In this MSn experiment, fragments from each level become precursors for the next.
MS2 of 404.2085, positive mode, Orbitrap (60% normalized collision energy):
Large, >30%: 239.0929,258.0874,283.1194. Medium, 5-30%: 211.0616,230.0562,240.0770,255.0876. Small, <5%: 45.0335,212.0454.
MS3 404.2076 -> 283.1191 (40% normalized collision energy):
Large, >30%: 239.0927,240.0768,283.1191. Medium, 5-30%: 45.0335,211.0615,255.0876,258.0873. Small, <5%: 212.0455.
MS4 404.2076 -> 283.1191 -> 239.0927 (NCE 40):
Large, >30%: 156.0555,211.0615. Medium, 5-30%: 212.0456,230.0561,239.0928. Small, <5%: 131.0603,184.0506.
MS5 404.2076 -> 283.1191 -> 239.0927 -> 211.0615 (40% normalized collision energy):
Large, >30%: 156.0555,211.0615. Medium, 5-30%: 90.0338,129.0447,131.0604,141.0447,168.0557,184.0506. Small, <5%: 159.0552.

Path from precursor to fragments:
C23H26N5O2+ -(C8H11N)-> C15H15N4O2+ -(C2H4O)-> C13H11N4O+ -(C2H4)-> C11H7N4O+
1. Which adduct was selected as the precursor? [M+H]+
2. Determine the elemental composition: C23H25N5O2
3. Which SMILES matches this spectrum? CCN(CCNC(=O)c1cc2c(=O)n(CC)c3ccccc3n2n1)c1ccccc1
4. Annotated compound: 5-ETHYL-N-{2-[ETHYL(PHENYL)AMINO]ETHYL}-4-OXO-4H,5H-PYRAZOLO[1,5-A]QUINOXALINE-2-CARBOXAMIDE
